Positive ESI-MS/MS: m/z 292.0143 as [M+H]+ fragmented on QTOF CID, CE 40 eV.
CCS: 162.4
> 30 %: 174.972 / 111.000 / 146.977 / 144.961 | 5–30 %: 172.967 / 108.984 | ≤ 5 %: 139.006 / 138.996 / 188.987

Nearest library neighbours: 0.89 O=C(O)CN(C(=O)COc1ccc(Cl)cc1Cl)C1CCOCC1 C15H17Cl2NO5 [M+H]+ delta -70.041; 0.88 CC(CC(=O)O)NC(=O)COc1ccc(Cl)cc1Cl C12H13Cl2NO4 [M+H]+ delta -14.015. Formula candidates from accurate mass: C11H11Cl2NO4 (+1.8 ppm), C13H4F3N3S (-2.7 ppm), C10H5N5O4S (+2.7 ppm), C7H12ClF2N3OS2 (-2.8 ppm), C7H9ClF3N3O2S (+4.9 ppm); 53 CHNOPSFCl formulas within 10 ppm. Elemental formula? C11H11Cl2NO4. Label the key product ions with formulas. 174.972 C7H5Cl2O+; 146.977 C6H5Cl2+; 111.000 C6H4Cl+. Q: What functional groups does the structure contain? carboxylic acid, amide, benzene ring, aryl chloride. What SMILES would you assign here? CC(NC(=O)COc1ccc(Cl)cc1Cl)C(=O)O. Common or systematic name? 2-[2-(2,4-dichlorophenoxy)acetamido]propanoic acid.
